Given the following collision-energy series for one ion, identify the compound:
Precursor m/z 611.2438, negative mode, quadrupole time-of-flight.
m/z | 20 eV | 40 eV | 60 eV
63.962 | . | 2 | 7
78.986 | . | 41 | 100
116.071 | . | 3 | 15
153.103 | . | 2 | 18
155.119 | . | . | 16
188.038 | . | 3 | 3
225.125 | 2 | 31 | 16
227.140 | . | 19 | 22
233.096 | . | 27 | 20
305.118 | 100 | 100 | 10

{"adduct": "[2M-H]-", "fragments": "233.096 C9H17N2O3S-, 227.140 C11H19N2O3-, 225.125 C11H17N2O3-, 155.119 C8H15N2O-, 153.103 C8H13N2O-, 116.071 C5H10NO2-, 78.986 CH3O2S-", "formula": "C12H22N2O5S", "smiles": "CCN(CCC(=O)O)C(=O)C1CCCCN1S(C)(=O)=O"}
